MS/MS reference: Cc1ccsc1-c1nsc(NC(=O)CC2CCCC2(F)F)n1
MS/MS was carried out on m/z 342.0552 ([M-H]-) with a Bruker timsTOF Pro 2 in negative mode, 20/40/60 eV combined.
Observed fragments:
342.0562 100
167.0625 26
322.0501 25
187.0690 18
196.0010 17
147.0559 11
119.0612 4
302.0436 3
119.0246 3
CCS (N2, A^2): 181.5
